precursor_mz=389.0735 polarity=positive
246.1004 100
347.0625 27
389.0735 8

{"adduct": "[M+H]+", "candidate_formulas": "C22H10F2N2O3 (+0.7 ppm), C11H22Cl2N6OS2 (-2.9 ppm), C19H17ClN2O3S (+3.6 ppm), C13H17Cl2F3N4O2 (-4.7 ppm); 104 CHNOPSFCl formulas within 5 ppm", "formula": "C19H17ClN2O3S", "fragments": "347.0625 C17H16ClN2O2S+; 246.1004 C13H14N2O3+", "neutral_losses": "C2H2O (ketene) to 347.0625", "class": "Organoheterocyclic compounds > Indoles and derivatives > Indolyl carboxylic acids and derivatives", "smiles": "CC(=O)Nc1cccc2c1c(Sc1ccc(Cl)cc1)c(C)n2CC(=O)O", "instrument": "Orbitrap ID-X", "collision_energy": "NCE 15%"}
